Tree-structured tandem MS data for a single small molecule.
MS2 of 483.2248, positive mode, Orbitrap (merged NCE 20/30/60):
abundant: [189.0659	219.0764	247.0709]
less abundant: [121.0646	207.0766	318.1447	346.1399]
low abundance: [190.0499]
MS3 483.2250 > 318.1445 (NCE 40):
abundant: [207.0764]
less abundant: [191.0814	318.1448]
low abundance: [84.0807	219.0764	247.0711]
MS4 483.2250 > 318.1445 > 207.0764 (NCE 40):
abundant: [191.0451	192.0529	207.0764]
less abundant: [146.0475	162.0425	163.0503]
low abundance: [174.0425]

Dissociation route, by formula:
C25H31N4O6+ -(C9H11NO2)-> C16H20N3O4+ -(C6H9NO)-> C10H11N2O3+
ADDUCT	[M+H]+
FORMULA	C25H30N4O6
SMILES	COc1cc2ncn(CC(=O)NC(C(=O)NCCc3ccc(O)cc3)C(C)C)c(=O)c2cc1OC
